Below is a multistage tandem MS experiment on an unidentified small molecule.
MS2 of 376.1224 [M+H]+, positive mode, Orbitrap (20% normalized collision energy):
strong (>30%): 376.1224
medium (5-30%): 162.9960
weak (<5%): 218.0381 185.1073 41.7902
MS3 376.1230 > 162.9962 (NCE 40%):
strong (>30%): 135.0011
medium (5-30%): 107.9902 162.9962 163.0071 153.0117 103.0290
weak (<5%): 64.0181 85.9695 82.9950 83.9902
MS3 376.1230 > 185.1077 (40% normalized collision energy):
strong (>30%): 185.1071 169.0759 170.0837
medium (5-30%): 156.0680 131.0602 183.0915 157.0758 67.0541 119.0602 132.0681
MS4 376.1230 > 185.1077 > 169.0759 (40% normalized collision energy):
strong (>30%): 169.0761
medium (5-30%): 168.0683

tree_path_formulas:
C20H18N5OS+ -(C13H15N3)-> C7H3N2OS+
C20H18N5OS+ -(C8H5N3OS)-> C12H13N2+ -(CH4)-> C11H9N2+
formula: C20H17N5OS
smiles: O=C(c1ccc2nsnc2c1)N1CC(n2c(C3CC3)nc3ccccc32)C1
